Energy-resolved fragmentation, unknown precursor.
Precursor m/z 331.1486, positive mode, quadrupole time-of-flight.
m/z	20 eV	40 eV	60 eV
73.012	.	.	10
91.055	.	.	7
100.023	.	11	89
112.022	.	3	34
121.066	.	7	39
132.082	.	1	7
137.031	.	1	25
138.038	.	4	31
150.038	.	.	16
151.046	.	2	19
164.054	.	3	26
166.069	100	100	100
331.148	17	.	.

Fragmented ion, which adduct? [M+H]+
Write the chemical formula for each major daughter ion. 166.069 C9H12NS+, 164.054 C9H10NS+, 151.046 C8H9NS+, 150.038 C8H8NS+, 138.038 C7H8NS+, 137.031 C7H7NS+, 121.066 C8H9O+, 112.022 C5H6NS+
Which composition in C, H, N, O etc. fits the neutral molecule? C18H22N2O2S
Connectivity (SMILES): COc1ccc(CC(=O)NC2(c3nc(C)cs3)CCCC2)cc1
